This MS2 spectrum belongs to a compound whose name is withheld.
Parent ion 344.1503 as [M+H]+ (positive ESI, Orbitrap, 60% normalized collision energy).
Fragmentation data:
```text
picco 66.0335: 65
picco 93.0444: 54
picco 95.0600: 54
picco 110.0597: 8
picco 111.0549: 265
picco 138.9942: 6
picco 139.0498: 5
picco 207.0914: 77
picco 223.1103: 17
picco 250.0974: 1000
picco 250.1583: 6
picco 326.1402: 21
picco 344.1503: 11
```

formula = C20H17N5O
smiles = Cc1cncc(C(=O)Nc2cccc(-c3cn4cccc(C)c4n3)c2)n1
